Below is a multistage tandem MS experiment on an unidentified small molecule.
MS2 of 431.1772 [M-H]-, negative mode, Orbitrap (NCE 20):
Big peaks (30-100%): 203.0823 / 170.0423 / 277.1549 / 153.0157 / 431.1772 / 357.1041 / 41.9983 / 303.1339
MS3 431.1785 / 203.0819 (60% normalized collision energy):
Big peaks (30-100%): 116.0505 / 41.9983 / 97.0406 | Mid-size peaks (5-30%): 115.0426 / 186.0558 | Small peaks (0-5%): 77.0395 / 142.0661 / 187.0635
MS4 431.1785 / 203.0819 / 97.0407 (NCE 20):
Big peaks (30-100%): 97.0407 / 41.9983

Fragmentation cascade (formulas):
C23H25F2N2O4-, minus C12H14F2O2 gives C11H11N2O2-, minus C7H6O gives C4H5N2O-
Formula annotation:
C23H26F2N2O4
Give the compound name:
dapt
Output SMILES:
CC(NC(=O)Cc1cc(F)cc(F)c1)C(=O)NC(C(=O)OC(C)(C)C)c1ccccc1
